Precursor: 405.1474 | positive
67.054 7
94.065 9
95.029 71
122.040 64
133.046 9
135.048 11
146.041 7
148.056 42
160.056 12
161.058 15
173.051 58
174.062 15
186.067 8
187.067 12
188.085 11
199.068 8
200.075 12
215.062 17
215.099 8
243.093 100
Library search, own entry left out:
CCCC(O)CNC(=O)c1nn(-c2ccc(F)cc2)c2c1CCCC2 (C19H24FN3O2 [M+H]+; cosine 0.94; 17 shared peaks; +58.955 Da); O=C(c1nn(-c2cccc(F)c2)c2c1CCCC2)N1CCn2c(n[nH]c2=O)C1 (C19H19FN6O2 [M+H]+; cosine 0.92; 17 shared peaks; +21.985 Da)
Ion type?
[M+H]+
Q: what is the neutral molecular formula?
C21H17FN6O2
What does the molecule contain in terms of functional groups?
ester; benzene ring; pyrazole; aryl fluoride
Proposed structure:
O=C(Oc1ccc(-n2cnnn2)cc1)c1nn(-c2ccc(F)cc2)c2c1CCCC2
Give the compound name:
4-(1H-1,2,3,4-tetrazol-1-yl)phenyl 1-(4-fluorophenyl)-4,5,6,7-tetrahydro-1H-indazole-3-carboxylate
MS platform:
Bruker timsTOF Pro 2
Which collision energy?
60 eV
CCS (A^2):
207.5
